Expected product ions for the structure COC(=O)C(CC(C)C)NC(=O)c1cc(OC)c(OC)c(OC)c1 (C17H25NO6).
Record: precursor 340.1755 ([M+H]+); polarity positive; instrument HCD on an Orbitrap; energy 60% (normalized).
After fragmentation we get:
79.054/43[C6H7+]  81.033/39  81.070/20[C6H9+]  95.049/30[C6H7O+]  96.057/27[C6H8O+]  109.065/29[C7H9O+]  122.036/29[C7H6O2+]  124.052/46[C7H8O2+]  139.075/55[C8H11O2+]  152.047/98[C8H8O3+]  167.070/21[C9H11O3+]  195.065/100[C10H11O4+]
